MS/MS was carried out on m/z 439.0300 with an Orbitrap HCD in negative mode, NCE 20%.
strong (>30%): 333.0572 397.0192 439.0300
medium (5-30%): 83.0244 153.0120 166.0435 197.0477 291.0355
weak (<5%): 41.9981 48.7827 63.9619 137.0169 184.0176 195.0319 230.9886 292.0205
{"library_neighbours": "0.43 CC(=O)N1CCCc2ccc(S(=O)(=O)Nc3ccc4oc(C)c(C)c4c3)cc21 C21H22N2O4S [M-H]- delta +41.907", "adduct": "[M-H]-", "formula": "C17H17ClN4O4S2", "precursor_ion": "C17H16ClN4O4S2-", "fragments": "397.0192 C15H14ClN4O3S2-; 166.0435 C9H9ClN-; 153.0120 C8H6ClO-; 83.0244 C3H3N2O-; 63.9619 O2S-", "diagnostic_ions": "41.9981 = cyanate", "smiles": "Cc1nc(-c2cc(S(=O)(=O)NCC(=O)NCc3ccccc3Cl)c(C)s2)no1", "name": "N-[(2-CHLOROPHENYL)METHYL]-2-[2-METHYL-5-(5-METHYL-1,2,4-OXADIAZOL-3-YL)THIOPHENE-3-SULFONAMIDO]ACETAMIDE"}
